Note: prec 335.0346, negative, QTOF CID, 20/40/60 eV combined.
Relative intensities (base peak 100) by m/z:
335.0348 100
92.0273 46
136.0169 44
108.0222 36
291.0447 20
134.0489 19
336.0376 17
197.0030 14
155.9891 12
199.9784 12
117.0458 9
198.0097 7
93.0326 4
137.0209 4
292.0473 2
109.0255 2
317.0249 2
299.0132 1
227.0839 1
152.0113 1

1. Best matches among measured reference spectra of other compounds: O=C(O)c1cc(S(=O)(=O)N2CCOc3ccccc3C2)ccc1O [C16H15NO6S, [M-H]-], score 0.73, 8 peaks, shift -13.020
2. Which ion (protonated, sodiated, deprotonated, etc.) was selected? [M-H]-
3. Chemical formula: C14H12N2O6S
4. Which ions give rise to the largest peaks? 291.0447 C13H11N2O4S-, 136.0169 C7H4O3-, 134.0489 C7H6N2O-, 108.0222 C6H4O2-, 92.0273 C6H4O-
5. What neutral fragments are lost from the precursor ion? CO2 (carbon dioxide) to 291.0447
6. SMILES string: NC(=O)c1ccccc1NS(=O)(=O)c1ccc(O)c(C(=O)O)c1
